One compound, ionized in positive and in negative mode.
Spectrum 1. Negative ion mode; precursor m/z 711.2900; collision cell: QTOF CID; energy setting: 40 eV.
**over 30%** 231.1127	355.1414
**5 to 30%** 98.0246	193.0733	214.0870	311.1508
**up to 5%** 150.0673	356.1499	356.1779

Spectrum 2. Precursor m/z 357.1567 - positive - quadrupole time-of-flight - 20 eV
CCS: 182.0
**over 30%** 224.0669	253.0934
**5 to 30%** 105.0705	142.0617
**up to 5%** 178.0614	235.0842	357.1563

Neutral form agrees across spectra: 356.1486 from 711.2900 as [2M-H]-; 356.1494 from 357.1567 as [M+H]+.
Formula: C18H20N4O4
Fragments: from the [M+H]+ precursor, 253.0934 C10H13N4O4+, 224.0669 C9H10N3O4+, 142.0617 C5H8N3O2+, 105.0705 C8H9+
Smiles: CC(c1ccccc1)N1CC(C(=O)Nc2ccn(CC(=O)O)n2)CC1=O
